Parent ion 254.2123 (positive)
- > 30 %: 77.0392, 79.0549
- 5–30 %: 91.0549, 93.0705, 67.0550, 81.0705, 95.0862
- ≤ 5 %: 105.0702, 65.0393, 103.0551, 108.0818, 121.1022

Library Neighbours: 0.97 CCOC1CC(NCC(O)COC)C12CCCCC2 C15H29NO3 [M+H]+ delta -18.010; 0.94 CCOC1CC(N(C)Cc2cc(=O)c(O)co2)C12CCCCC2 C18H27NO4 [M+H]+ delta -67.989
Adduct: [M+H]+
Neutral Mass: 253.2042
Candidate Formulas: C15H27NO2 (+3.3 ppm), C8H24FN7O (+9.4 ppm)
Formula: C15H27NO2
Groups: secondary amine
Smiles: CCOC1CC(NC2CCOC2)C12CCCCC2
Instrument: Bruker timsTOF Pro 2
Collision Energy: 60 eV
Ccs: 161.4
